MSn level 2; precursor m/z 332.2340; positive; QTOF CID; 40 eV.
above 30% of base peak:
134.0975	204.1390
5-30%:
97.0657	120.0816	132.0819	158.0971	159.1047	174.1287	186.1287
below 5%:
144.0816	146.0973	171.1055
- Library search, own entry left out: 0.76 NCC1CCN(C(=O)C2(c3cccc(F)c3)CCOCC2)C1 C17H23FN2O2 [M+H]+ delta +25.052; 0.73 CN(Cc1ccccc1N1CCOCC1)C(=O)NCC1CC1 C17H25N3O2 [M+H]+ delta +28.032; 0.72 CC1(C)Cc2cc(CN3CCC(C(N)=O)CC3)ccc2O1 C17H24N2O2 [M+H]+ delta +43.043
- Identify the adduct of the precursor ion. [M+H]+
- Formula: C19H29N3O2
- Major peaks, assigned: 204.1390 C13H18NO+; 174.1287 C12H16N+; 134.0975 C9H12N+; 132.0819 C9H10N+; 120.0816 C8H10N+
- Putative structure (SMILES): CC(Nc1ccccc1CN1CCCC(C(N)=O)C1)C1CCOC1
- Which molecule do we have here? 1-[(2-{[1-(oxolan-3-yl)ethyl]amino}phenyl)methyl]piperidine-3-carboxamide
